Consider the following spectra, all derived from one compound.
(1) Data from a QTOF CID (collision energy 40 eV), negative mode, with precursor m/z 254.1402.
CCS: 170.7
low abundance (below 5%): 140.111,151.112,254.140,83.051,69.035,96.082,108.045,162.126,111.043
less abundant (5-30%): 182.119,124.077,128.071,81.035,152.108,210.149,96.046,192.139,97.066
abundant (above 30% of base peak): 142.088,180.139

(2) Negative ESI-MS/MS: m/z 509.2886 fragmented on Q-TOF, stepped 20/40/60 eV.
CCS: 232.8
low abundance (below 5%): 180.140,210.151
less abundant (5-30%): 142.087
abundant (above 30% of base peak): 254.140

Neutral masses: 255.1475 from 254.1402 as [M-H]-, 255.1479 from 509.2886 as [2M-H]-.
1. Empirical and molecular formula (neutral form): C13H21NO4
2. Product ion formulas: from the [M-H]- precursor, 182.119 C10H16NO2-, 180.139 C11H18NO-, 142.088 C7H12NO2-, 128.071 C6H10NO2-, 124.077 C7H10NO-
3. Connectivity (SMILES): C(=O)(O)CC1CCN(C(=O)CC2CCCO2)CC1
